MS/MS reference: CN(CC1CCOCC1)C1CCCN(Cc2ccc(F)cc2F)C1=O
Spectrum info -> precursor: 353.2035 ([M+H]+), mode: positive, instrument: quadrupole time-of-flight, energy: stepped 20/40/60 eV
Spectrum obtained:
tall [above 30% of base peak]: 127.036 196.094 353.204 | medium [5-30%]: 99.081 182.154 | short [below 5%]: 81.070 84.081
